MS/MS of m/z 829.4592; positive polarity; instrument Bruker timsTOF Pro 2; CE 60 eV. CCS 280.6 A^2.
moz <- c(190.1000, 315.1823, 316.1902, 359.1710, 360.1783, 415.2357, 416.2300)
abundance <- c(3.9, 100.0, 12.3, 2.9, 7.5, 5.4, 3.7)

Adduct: [2M+H]+
Formula: C22H30N4O4
Smiles: Cc1cc(=O)c(-c2noc(C3CCN(C(=O)OC(C)(C)C)C(C)C3)n2)c2n1CCC2
